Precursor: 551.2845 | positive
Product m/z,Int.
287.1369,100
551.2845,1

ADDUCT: [2M+Na]+
NEUTRAL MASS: 264.1474
FORMULA: C14H20N2O3
FRAGMENTS: 287.1369 C14H20N2NaO3+
INSTRUMENT: Bruker timsTOF Pro 2
COLLISION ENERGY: 20 eV
CCS: 240.6
